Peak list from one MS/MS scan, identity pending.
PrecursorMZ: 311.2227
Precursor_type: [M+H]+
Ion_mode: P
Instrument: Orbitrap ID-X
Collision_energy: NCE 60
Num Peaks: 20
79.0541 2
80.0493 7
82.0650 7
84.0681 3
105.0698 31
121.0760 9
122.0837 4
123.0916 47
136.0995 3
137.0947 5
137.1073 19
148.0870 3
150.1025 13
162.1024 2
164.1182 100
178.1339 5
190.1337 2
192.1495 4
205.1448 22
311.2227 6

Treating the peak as [M+H]+ leaves a neutral of 311.2227 - 1.0073 = 310.2154 Da.
We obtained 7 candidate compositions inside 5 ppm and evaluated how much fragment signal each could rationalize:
C9H24F2N10 +0.2 ppm, 19%
C19H26N4 -1.0 ppm, 100%
C16H27FN4O -4.7 ppm, 100%
Tied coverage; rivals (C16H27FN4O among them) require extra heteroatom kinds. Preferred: C19H26N4, -1.0 ppm, RDBE 9.
The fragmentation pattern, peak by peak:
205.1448 C11H17N4+, loss of C8H10
178.1339 C10H16N3+, loss of C9H11N
164.1182 C9H14N3+, loss of C10H13N
150.1025 C8H12N3+, loss of C11H15N
123.0916 C7H11N2+, loss of C12H16N2
121.0760 C7H9N2+, loss of C12H18N2
105.0698 C8H9+, loss of C11H18N4
82.0650 C5H8N+, loss of C14H19N3
80.0493 C5H6N+, loss of C14H21N3
These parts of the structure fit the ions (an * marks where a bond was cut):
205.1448 *N1CCN(c2nc(C)nc(C)c2C)CC1
123.0916 *c1nc(C)nc(C)c1C
121.0760 *c1nc(C)nc(C)c1C
105.0698 *CCc1ccccc1
Answer: C19H26N4, Cc1nc(C)c(C)c(N2CCN(CCc3ccccc3)CC2)n1
